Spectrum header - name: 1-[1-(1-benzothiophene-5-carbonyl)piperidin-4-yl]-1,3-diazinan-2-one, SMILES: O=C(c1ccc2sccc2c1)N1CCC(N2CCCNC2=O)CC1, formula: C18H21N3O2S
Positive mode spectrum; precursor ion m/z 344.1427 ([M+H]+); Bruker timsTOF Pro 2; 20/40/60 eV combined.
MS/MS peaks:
MAJOR: 133.011 161.006 344.143
MODERATE: 89.039 166.134
MINOR: 244.080
Ion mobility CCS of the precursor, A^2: 181.7
